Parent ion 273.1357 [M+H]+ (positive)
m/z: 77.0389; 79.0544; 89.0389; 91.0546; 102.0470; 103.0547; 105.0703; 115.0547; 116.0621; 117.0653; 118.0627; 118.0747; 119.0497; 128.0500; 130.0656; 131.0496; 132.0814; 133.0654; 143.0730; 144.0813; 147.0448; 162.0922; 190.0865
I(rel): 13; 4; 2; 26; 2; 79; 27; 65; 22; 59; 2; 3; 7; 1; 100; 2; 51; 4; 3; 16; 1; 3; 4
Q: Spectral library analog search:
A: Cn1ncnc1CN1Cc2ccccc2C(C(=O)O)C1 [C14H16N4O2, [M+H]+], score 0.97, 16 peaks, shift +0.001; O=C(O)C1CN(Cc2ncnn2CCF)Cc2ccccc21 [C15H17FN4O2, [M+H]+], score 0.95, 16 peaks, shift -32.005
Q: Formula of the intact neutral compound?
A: C14H16N4O2
Q: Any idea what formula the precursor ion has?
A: C14H17N4O2+
Q: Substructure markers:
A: 91.0546 = benzyl/tropylium, 77.0389 = phenyl
Q: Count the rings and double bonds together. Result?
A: 9
Q: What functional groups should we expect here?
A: carboxylic acid, tertiary amine, benzene ring
Q: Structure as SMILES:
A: Cn1cnnc1CN1Cc2ccccc2C(C(=O)O)C1
Q: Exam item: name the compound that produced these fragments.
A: 2-[(4-methyl-4H-1,2,4-triazol-3-yl)methyl]-1,2,3,4-tetrahydroisoquinoline-4-carboxylic acid
Q: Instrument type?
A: Bruker timsTOF Pro 2
Q: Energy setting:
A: 60 eV
Q: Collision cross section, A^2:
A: 159.7
